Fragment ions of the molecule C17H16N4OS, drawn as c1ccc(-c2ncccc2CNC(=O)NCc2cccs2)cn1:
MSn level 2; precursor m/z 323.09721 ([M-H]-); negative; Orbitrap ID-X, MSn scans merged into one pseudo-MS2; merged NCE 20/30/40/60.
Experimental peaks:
{323.09613, 286}|{210.06708, 1000}|{208.05162, 181}|{184.08751, 434}|{180.05661, 250}|{157.07713, 100}|{155.06131, 341}|{138.00114, 113}|{112.02225, 337}|{82.99542, 321}|{41.99813, 114}
